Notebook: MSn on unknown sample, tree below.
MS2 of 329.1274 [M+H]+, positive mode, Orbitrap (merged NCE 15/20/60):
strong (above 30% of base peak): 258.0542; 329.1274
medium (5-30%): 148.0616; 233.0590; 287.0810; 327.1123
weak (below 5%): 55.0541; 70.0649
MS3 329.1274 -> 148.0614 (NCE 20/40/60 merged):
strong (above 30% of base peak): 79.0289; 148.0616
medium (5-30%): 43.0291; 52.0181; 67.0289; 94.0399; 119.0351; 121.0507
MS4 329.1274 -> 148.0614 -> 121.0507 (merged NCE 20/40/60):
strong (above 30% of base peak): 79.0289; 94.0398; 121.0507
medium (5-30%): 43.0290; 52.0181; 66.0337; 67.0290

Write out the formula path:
C16H18ClN6+ -(C10H12ClN)-> C6H6N5+ -(CHN)-> C5H5N4+
1. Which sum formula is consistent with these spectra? C16H17ClN6
2. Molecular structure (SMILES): c1ccc(Nc2nc(N3CCCC3)nc3c2cnn3C)cc1Cl
